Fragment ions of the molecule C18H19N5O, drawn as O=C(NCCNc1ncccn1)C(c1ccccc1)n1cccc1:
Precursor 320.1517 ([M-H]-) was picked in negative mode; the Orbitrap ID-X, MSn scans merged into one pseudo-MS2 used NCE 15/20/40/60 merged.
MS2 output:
41.9983=84 [CNO-] 66.0348=29 [C4H4N-] 77.0396=3 [C6H5-] 154.0662=2 [C11H8N-] 156.0813=100 [C11H10N-] 163.0616=48 [C7H7N4O-] 320.1504=15 [C18H18N5O-]
